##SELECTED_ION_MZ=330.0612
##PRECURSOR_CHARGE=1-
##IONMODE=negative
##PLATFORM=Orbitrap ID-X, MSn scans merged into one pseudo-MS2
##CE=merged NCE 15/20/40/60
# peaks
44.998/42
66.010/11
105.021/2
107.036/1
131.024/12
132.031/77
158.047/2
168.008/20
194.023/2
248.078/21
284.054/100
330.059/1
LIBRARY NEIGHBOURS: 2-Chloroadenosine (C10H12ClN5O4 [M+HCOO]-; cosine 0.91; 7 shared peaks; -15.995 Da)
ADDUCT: [M+HCOO]-
CANDIDATE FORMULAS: C10H12ClN5O3 (+0.5 ppm), C13H13F2NO2S (-1.8 ppm), C8H16FN3O3S2 (+4.5 ppm); 17 CHNOPSFCl formulas within 5 ppm
FORMULA: C10H12ClN5O3
NEUTRAL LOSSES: CH2O2 (formic acid from the adduct) to 284.054
RDBE: 7
CLASS: Purine nucleosides / Purine 2-deoxyribonucleosides
SMILES: c1(N)nc(Cl)nc2c1ncn2C1CC(O)C(CO)O1
NAME: Cladribine
